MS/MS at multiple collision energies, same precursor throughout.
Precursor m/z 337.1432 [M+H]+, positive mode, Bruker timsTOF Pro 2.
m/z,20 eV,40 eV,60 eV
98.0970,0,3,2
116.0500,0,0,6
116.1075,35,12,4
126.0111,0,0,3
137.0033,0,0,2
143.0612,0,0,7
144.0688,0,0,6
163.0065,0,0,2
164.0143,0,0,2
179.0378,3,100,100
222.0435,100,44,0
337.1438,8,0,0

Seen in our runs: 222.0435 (C10H9ClN3O+) tops the low-energy scan, 179.0378 (C9H8ClN2+) tops the high-energy scan.
FRAGMENTS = 222.0435 C10H9ClN3O+; 179.0378 C9H8ClN2+; 116.1075 C6H14NO+
FORMULA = C16H21ClN4O2
SMILES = Cn1c(CNC(=O)N2CCCC(CO)C2)nc2cccc(Cl)c21
NAME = N-[(7-chloro-1-methyl-1H-1,3-benzodiazol-2-yl)methyl]-3-(hydroxymethyl)piperidine-1-carboxamide
